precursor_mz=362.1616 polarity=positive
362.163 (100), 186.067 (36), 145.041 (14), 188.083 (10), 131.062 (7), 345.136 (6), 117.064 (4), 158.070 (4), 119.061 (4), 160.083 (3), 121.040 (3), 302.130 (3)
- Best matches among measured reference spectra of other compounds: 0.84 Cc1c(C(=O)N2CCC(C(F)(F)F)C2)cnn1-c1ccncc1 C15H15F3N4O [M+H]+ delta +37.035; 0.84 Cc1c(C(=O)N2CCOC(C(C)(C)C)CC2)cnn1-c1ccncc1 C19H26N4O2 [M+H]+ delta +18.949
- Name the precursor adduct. [M+H]+
- Deduce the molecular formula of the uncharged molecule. C20H19N5O2
- SMILES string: Cc1c(C(=O)N2CCc3c(cccc3C(N)=O)C2)cnn1-c1ccncc1
- Instrument: Bruker timsTOF Pro 2
- CE: stepped 20/40/60 eV
- CCS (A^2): 195.2
